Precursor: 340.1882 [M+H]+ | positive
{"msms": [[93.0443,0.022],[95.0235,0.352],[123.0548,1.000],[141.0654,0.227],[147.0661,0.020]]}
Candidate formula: C17H21N7O
Best-matching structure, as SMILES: CCn1ccc(C(=O)N2CCCN(c3nnc4ccccn34)CC2)n1
Exam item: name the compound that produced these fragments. (1-ethyl-1H-pyrazol-3-yl)(4-[1,2,4]triazolo[4,3-a]pyridin-3-yl-1,4-diazepan-1-yl)methanone
Instrument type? Orbitrap ID-X
Which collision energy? 60% (normalized)
